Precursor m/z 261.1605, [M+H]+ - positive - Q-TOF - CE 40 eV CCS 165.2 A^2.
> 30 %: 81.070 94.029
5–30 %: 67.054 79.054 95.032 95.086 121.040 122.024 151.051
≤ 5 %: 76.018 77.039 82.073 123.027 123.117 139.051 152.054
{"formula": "C15H20N2O2", "groups": "amide; pyridine; pyrrolidine", "smiles": "N1(C(=O)c2cc(O)ccn2)CCCC1C1CCCC1"}
